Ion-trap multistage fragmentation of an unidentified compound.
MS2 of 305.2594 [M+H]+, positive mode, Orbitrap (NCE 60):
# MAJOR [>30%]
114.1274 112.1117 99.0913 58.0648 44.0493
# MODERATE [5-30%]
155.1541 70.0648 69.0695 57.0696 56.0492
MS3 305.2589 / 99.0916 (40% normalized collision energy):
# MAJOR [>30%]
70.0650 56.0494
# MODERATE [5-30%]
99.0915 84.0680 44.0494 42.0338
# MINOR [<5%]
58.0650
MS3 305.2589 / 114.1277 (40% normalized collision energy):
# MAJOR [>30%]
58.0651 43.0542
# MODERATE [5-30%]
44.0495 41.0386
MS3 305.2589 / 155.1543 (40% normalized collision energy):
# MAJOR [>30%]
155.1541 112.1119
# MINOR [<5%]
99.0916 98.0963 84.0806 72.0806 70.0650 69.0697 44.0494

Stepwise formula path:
C19H33N2O+, minus C14H22O gives C5H11N2+
C19H33N2O+, minus C12H17NO gives C7H16N+
C19H33N2O+, minus C10H14O gives C9H19N2+
What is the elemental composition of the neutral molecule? C19H32N2O
Exam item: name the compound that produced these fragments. 2-tert-butylphenyl 5-(1-piperazinyl)pentyl ether
Structure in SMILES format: CC(C)(C)c1ccccc1OCCCCCN1CCNCC1
